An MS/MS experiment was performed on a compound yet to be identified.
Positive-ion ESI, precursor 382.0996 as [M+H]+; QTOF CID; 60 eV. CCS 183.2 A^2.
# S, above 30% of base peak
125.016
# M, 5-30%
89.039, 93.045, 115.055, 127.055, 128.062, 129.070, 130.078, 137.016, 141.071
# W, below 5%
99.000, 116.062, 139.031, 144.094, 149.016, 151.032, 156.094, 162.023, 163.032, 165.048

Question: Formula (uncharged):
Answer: C17H20ClN3O3S
Question: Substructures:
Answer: aniline nitrogen; sulfonamide; benzene ring; pyridine; aryl chloride
Question: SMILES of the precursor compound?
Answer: NS(=O)(=O)c1cccnc1NCC1(c2ccc(Cl)cc2)CCOCC1
